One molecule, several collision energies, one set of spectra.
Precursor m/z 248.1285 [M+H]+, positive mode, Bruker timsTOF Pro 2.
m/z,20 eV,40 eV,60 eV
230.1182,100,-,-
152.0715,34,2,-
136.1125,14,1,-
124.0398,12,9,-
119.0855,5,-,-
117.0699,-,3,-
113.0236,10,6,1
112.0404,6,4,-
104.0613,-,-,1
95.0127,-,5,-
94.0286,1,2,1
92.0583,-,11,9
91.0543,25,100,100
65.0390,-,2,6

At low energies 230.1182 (C14H16NO2+) dominates the spectrum; 91.0543 (C7H7+) does so at high energies.
Question: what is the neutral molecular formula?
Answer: C14H17NO3
Question: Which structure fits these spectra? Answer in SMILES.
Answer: C1C(C(=O)O)C1C(=O)NCCCc1ccccc1
